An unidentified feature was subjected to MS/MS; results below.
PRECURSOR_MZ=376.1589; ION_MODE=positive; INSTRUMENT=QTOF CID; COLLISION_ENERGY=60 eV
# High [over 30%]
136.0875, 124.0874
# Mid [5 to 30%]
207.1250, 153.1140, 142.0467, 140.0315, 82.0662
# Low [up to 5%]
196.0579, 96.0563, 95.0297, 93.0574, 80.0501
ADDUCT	[M+H]+
FORMULA	C18H19F2N5O2
SMILES	O=C(NCc1nnc2n1CCCC2)C1CC(=O)N(c2ccc(F)cc2F)C1
